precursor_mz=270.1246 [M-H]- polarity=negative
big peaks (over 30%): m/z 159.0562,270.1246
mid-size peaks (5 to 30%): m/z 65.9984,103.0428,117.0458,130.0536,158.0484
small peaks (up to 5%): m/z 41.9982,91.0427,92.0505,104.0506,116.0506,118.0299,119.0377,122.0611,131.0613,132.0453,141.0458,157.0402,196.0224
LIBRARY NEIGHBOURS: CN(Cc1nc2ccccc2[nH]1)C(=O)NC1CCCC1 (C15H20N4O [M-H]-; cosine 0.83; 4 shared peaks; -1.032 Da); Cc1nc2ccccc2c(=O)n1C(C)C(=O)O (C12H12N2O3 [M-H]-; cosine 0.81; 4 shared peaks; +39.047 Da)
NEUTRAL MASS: 271.1321
FORMULA: C15H17N3O2
GROUPS: amide, secondary amine, benzene ring, pyrrolidine
SMILES: O=C(CC1CCNC1)Nc1cccc(-c2cnco2)c1
INSTRUMENT: Orbitrap ID-X, MSn scans merged into one pseudo-MS2
COLLISION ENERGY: merged NCE 20/40/45/60
